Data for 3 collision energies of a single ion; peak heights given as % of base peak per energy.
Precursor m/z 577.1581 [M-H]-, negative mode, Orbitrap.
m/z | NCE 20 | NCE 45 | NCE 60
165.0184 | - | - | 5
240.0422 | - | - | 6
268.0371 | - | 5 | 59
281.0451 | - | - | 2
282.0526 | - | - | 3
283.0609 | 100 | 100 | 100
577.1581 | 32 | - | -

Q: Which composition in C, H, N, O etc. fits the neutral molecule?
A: C27H30O14
Q: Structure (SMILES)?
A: COc1cc(OC2OC(COC3OCC(O)C(O)C3O)C(O)C(O)C2O)c2c(=O)cc(-c3ccc(O)cc3)oc2c1
Q: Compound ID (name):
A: Yuankanin
